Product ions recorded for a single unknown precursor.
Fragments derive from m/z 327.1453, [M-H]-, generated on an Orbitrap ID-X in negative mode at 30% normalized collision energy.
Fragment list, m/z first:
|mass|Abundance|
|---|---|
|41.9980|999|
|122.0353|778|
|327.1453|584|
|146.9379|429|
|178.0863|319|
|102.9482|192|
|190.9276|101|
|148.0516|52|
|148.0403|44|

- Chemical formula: C17H20N4O3
- Can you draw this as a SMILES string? CC(C)Oc1ccc(C(=O)NCCNC(=O)c2cnccn2)cc1
